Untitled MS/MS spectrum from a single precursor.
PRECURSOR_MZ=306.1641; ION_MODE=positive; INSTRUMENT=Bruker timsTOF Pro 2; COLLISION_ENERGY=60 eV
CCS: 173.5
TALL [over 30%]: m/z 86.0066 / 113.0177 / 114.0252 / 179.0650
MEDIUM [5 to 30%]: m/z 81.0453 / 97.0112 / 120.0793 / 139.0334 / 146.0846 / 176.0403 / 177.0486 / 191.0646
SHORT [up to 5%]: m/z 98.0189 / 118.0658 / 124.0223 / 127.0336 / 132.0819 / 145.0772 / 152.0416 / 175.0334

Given [M+H]+, one obtains M = 306.1641 - 1.0073 = 305.1568 Da.
Formula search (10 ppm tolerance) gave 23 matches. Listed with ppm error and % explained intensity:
C16H23N3OS +2.1 ppm, 98%
C14H25FNO3P +4.0 ppm, 77%
C9H20FN9S +7.2 ppm, 93%
C7H22F2N7O2P +9.0 ppm, 74%
Given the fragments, C16H23N3OS is the most plausible formula (+2.1 ppm; RDBE 7).
Sub-formulas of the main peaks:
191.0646 C10H11N2S+, loss of C6H13NO
179.0650 C9H11N2S+, loss of C7H13NO
177.0486 C9H9N2S+, loss of C7H15NO
176.0403 C9H8N2S+, loss of C7H16NO
139.0334 C6H7N2S+, loss of C10H17NO
Substructures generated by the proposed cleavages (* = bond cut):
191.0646 *Cc1c(C)nc2scc(C3CC3)n12
179.0650 *c1c(C)nc2scc(C3CC3)n12
177.0486 *c1c(C)nc2scc(C3CC3)n12
176.0403 *c1c(C)nc2scc(C3CC3)n12
Candidate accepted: Cc1nc2scc(C3CC3)n2c1CNC1COCC1(C)C, C16H23N3OS.
